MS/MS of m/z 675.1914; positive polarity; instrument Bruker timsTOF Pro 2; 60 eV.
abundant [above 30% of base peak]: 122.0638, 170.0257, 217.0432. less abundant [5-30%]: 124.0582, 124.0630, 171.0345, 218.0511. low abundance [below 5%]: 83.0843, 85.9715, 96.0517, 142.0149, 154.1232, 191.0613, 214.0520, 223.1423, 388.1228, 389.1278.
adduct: [2M+H]+
formula: C15H19N3O2S2
precursor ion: C30H39N6O4S4+
fragments: 217.0432 C11H9N2OS+, 122.0638 C4H12NOS+
smiles: Cc1nc(NC(=O)NC(C)CS(C)=O)sc1-c1ccccc1
